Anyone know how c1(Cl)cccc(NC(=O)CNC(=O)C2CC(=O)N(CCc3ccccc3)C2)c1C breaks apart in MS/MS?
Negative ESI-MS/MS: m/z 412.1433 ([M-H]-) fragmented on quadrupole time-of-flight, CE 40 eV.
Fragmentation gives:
m/z;Rel. Int.
124.040;0.04
139.051;0.05
140.027;0.31
167.047;0.04
179.038;0.13
197.049;1.00
243.113;0.06
271.109;0.15
279.054;0.04
Collision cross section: 201.4
